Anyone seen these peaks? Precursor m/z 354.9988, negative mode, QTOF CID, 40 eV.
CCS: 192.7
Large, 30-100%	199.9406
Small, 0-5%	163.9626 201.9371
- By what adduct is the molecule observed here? [M-H]-
- Which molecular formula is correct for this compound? C14H13ClN2O3S2
- Report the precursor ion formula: C14H12ClN2O3S2-
- Fragment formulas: 199.9406 C7H3ClNS2-
- Name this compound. (3R)-1-[2-(5-chlorothiophen-2-yl)-1,3-thiazole-4-carbonyl]piperidine-3-carboxylic acid
- Deduced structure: O=C(O)C1CCCN(C(=O)c2csc(-c3ccc(Cl)s3)n2)C1
